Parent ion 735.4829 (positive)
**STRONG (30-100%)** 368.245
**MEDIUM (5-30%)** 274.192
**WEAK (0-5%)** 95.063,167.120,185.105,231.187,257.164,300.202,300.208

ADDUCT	[2M+H]+
FORMULA	C21H29N5O
FRAGMENTS	368.245 C21H30N5O+; 274.192 C16H24N3O+; 257.164 C16H21N2O+
RDBE	10
SMILES	CC(NC(=O)N1CCC2(CCN(Cc3ccccc3)CC2)C1)c1cn[nH]c1
INSTRUMENT	Bruker timsTOF Pro 2
COLLISION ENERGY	20/40/60 eV combined
CCS	272.4
